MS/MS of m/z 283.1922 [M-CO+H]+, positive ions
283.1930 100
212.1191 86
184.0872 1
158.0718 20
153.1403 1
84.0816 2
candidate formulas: C18H22N4O (+1.5 ppm), C16H27N2O2P (-3.8 ppm), C11H19FN10 (+6.5 ppm), C15H26N4OS (-9.3 ppm); 23 CHNOPSFCl formulas within 10 ppm
formula: C18H22N4O
fragments: 212.1191 C13H14N3+; 158.0718 C9H8N3+
smiles: COC1CC(c2nc(C)c(C)[nH]2)N(Cc2ccc(C#N)cc2)C1
name: 4-{[(2S,4R)-2-(4,5-dimethyl-1H-imidazol-2-yl)-4-methoxypyrrolidin-1-yl]methyl}benzonitrile
instrument: Bruker timsTOF Pro 2
collision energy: 20 eV
ccs: 161.4
